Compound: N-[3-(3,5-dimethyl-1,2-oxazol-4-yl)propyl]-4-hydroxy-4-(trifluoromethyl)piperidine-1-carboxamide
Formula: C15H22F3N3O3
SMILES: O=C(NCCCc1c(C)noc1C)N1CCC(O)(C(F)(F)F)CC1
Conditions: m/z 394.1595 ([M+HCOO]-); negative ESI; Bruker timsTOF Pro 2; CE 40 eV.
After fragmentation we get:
196.1087 100 C9H14N3O2-
208.1092 29 C10H14N3O2-
179.0822 15 C9H11N2O2-
98.0615 12 C5H8NO-
278.1574 2
CCS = 184.6
